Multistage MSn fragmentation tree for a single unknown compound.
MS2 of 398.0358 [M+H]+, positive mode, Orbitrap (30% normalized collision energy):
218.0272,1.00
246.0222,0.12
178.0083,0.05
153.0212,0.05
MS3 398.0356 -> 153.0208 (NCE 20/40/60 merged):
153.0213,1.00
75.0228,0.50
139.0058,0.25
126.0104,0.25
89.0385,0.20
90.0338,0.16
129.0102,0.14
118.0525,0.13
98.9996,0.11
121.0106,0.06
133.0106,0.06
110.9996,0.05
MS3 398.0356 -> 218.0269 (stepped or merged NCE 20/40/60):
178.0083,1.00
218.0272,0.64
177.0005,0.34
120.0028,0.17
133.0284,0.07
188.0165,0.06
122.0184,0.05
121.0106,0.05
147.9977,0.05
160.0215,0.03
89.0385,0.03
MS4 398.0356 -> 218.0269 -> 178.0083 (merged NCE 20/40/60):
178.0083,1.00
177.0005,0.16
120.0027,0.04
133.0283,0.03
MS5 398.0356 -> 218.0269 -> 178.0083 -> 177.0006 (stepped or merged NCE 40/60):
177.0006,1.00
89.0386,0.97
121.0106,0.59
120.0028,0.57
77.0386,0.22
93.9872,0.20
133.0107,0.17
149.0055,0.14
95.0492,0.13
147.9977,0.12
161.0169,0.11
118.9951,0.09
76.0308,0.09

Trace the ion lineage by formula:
C19H13ClN3O3S+ -(C12H7NO3S)-> C7H6ClN2+
C19H13ClN3O3S+ -(C8H5ClN2O)-> C11H8NO2S+ -(C2H2N)-> C9H6O2S+ -(H)-> C9H5O2S+
State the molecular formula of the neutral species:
C19H12ClN3O3S
Report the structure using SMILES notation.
O1COc2ccc(-c3csc(Cc4nc(-c5ccccc5Cl)no4)n3)cc21
